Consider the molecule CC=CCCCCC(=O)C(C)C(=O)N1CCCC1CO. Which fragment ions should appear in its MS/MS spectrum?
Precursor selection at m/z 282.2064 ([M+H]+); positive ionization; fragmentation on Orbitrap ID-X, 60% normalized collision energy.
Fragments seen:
102.0911 76 C5H12NO+
84.0805 100 C5H10N+
81.0696 39 C6H9+
79.0540 20 C6H7+
67.0540 35 C5H7+
56.0493 41 C3H6N+
55.0540 95 C4H7+
43.0177 15 C2H3O+
